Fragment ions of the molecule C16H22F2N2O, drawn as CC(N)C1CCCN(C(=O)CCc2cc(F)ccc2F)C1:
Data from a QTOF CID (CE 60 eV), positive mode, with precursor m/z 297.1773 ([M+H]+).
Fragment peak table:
mz,intensity,formula
68.050,5,C4H6N+
70.066,12,C4H8N+
74.015,3,C6H2+
75.023,16,C6H3+
82.065,9,C5H8N+
83.073,17,C5H9N+
84.081,28,C5H10N+
95.030,4,C6H4F+
101.039,100,
112.113,39,C7H14N+
115.037,2,C6H5F2+
121.046,73,
127.036,35,C7H5F2+
129.046,7,
141.052,44,C8H7F2+
CCS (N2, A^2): 159.7
